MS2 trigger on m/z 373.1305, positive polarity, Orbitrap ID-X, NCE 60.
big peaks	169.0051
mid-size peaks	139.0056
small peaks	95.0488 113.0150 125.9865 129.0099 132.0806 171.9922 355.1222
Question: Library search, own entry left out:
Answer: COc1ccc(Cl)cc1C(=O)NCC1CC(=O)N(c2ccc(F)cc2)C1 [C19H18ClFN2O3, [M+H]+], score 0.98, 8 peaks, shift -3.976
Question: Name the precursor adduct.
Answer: [M+H]+
Question: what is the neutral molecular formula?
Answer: C20H21ClN2O3
Question: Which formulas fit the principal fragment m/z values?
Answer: 169.0051 C8H6ClO2+; 125.9865 C6H3ClO+; 113.0150 C6H6Cl+
Question: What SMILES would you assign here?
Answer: COc1ccc(Cl)cc1C(=O)Nc1ccc(C)c(N2CCCCC2=O)c1
Question: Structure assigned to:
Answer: 5-chloro-2-methoxy-N-[4-methyl-3-(2-oxopiperidin-1-yl)phenyl]benzamide
